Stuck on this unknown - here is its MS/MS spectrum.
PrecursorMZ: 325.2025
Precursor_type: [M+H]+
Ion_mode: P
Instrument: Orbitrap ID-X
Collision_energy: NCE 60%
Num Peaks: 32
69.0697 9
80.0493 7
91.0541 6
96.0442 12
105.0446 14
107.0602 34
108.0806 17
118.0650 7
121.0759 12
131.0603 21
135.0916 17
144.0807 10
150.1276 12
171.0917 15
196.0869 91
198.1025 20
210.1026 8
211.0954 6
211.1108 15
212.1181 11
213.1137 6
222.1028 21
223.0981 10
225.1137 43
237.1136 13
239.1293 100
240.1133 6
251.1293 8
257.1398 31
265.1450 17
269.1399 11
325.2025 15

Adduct [M+H]+ -> M = 325.2025 - 1.0073 = 324.1952 Da
13 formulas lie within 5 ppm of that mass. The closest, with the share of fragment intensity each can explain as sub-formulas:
C19H24N4O +0.7 ppm, 99%
C9H22F2N10O +1.9 ppm, 71%
C11H28N6O3S +2.7 ppm, 58%
C19H24N4O is favoured by the fragmentation data (+0.7 ppm; RDBE 10).
Observed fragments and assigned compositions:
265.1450 C16H17N4+, loss of C3H8O
257.1398 C14H17N4O+, loss of C5H8
239.1293 C14H15N4+, loss of C5H10O
225.1137 C13H13N4+, loss of C6H12O
222.1028 C14H12N3+, loss of C5H13NO
198.1025 C12H12N3+, loss of C7H13NO
196.0869 C12H10N3+, loss of C7H15NO
131.0603 C8H7N2+, loss of C11H18N2O
108.0806 C7H10N+, loss of C12H15N3O
Substructures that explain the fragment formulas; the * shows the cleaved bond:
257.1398 *OCCN(*)c1nc(-c2ccccn2)nc2c1CCC2
198.1025 *c1nc(-c2ccccn2)nc2c1CCC2
196.0869 *c1nc(-c2ccccn2)nc2c1CCC2
Which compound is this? 2-(propan-2-yl)-4-[2-(pyridin-2-yl)-5H,6H,7H-cyclopenta[d]pyrimidin-4-yl]morpholine, C19H24N4O, SMILES CC(C)C1CN(c2nc(-c3ccccn3)nc3c2CCC3)CCO1.
